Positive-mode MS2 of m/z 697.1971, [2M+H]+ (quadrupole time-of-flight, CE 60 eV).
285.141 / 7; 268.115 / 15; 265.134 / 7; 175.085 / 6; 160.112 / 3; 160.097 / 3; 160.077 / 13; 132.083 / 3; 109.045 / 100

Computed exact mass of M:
348.0944
Molecular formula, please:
C17H17FN2O3S
Which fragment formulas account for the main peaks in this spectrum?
175.085 C10H11N2O+, 109.045 C7H6F+
Which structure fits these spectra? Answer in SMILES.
O=C1Cc2ccccc2N1CCNS(=O)(=O)Cc1ccc(F)cc1
Give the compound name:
1-(4-fluorophenyl)-N-[2-(2-oxo-2,3-dihydro-1H-indol-1-yl)ethyl]methanesulfonamide
